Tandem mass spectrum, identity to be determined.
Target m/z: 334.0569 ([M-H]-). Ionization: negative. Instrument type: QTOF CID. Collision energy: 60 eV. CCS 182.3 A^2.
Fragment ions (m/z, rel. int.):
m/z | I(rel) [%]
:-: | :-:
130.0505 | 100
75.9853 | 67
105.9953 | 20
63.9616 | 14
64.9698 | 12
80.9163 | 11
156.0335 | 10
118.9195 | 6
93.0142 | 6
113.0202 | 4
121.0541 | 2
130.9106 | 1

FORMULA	C13H15F2NO5S
RDBE	6
SMILES	O=C(O)C1CN(S(=O)(=O)CCc2c(F)cccc2F)CCO1
NAME	4-[2-(2,6-difluorophenyl)ethanesulfonyl]morpholine-2-carboxylic acid
